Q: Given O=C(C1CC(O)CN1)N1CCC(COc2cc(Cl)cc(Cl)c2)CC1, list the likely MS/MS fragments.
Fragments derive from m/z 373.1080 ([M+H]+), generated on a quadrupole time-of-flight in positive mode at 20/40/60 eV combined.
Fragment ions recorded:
{"peakList": [[68.051,5],[86.061,55],[98.097,12],[260.062,68],[373.109,100]]}
Ion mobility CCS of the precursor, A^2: 192.8
